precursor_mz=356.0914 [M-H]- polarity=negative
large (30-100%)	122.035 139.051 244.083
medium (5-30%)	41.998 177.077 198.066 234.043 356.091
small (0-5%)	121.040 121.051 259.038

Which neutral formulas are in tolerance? C17H16ClN5O2 (-1.6 ppm), C14H19N3O6S (-2.2 ppm), C15H20NO7P (+2.6 ppm), C22H15NO4 (-4.0 ppm); 48 CHNOPSFCl formulas within 5 ppm
Formula: C17H16ClN5O2
Elucidated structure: Cc1[nH]c(-n2nc(C)cc2NC(=O)c2ccccc2Cl)nc(=O)c1C
Instrument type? Orbitrap ID-X
Collision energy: NCE 45
